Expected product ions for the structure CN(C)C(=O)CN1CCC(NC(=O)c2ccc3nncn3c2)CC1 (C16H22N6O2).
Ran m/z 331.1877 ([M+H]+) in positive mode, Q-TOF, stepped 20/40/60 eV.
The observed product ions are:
119.026 14
146.035 68 C7H4N3O+
215.094 84 C11H11N4O+
258.136 81 C13H16N5O+
331.189 100 C16H23N6O2+
Ion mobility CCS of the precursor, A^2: 189.6
